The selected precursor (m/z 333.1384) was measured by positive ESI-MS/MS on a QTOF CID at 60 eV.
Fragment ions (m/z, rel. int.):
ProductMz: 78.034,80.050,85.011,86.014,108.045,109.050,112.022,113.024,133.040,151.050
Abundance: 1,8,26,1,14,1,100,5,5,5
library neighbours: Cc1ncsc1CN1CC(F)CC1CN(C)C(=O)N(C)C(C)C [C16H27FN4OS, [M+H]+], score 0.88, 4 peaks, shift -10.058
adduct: [M+H]+
formula: C16H20N4O2S
smiles: CC(NC(=O)NCc1ccc(OCC2CC2)nc1)c1cscn1
